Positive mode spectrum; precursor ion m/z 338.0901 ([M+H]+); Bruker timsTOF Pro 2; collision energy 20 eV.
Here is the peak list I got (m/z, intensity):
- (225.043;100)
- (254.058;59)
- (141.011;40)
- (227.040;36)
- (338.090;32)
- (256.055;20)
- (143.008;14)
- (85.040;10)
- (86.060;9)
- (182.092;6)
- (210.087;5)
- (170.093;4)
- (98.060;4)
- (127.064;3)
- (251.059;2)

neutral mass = 337.0829
precursor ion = C15H17ClN3O4+
fragments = 254.058 C12H13ClNO3+; 210.087 C9H12N3O3+; 182.092 C8H12N3O2+; 170.093 C7H12N3O2+; 141.011 C7H6ClO+; 98.060 C5H8NO+; 86.060 C4H8NO+; 85.040 C3H5N2O+
formula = C15H16ClN3O4
rdbe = 9
groups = amide, benzene ring, morpholine, aryl chloride
smiles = Cc1nnc(C2COCCN2C(=O)COc2cccc(Cl)c2)o1
